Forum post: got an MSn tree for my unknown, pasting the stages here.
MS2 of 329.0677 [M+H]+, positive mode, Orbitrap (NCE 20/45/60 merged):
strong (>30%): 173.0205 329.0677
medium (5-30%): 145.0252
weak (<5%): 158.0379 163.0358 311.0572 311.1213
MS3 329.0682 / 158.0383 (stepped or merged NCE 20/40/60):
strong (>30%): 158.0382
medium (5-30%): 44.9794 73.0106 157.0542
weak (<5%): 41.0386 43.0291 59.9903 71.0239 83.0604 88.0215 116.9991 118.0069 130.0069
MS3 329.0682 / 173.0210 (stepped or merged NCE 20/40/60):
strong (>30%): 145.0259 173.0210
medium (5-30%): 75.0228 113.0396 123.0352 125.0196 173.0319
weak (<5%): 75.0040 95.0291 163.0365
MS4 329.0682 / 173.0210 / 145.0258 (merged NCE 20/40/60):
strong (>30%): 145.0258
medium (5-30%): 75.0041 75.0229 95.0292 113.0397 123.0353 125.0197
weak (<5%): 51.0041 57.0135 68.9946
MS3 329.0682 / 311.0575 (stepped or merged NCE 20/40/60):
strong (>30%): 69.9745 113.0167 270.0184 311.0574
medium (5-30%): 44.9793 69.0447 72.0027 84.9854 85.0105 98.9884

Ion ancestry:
C13H12F3N4OS+, minus C5H8N4S gives C8H4F3O+, minus CO gives C7H4F3+
C13H12F3N4OS+, minus H2O gives C13H10F3N4S+
FORMULA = C13H11F3N4OS
SMILES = O=C(Nc1nnc2n1CCCS2)c1cccc(C(F)(F)F)c1
